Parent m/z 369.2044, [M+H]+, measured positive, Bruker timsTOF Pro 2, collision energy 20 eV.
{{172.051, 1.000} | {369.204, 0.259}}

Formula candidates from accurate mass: C17H37O2PS2 (-0.4 ppm), C19H24N6O2 (+2.9 ppm), C23H28O4 (-4.4 ppm), C15H30ClFN4O3 (-5.2 ppm), C13H29ClN6O4 (+8.8 ppm); 53 CHNOPSFCl formulas within 10 ppm. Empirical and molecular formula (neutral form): C19H24N6O2. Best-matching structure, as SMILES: CC(C)CN1CC2CN(C(=O)c3ccc(-c4ncn[nH]4)cc3)CCN2C1=O.
